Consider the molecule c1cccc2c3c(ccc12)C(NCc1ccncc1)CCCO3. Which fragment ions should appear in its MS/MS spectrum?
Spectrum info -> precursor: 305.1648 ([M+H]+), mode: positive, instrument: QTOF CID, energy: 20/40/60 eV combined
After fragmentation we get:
Large: [141.071 179.086 197.097 305.165]
Medium: [169.065 178.078 181.065 182.073]
CCS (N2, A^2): 165.0
